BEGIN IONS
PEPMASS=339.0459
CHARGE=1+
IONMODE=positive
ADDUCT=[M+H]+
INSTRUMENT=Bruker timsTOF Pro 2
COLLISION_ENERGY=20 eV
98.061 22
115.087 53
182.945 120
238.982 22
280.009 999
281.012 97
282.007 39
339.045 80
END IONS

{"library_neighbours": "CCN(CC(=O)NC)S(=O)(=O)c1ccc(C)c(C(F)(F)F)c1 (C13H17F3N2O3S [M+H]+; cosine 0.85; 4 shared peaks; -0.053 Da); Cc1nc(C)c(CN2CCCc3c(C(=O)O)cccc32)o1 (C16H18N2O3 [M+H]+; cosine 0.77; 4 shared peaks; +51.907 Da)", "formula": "C13H15BrN4O2", "precursor_ion": "C13H16BrN4O2+", "fragments": "280.009 C11H11BrN3O+; 115.087 C5H11N2O+", "smiles": "CC(CC(N)=O)NCc1noc(-c2cccc(Br)c2)n1"}
